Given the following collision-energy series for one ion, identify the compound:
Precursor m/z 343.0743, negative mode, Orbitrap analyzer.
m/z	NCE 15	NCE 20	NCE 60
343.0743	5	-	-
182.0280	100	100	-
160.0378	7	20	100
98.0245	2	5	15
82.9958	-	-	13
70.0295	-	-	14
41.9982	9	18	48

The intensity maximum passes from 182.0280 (C8H8NO2S-) at low energy to 160.0378 (C7H5F3N-) at high energy.
Which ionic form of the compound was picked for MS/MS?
[M-H]-
Fragment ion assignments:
182.0280 C8H8NO2S-, 160.0378 C7H5F3N-, 98.0245 C4H4NO2-, 82.9958 C4H3S-, 70.0295 C3H4NO-, 41.9982 CNO-
Based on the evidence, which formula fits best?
C15H15F3N2O2S
Translate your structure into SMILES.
CC(O)(CNC(=O)Nc1cccc(C(F)(F)F)c1)c1cccs1
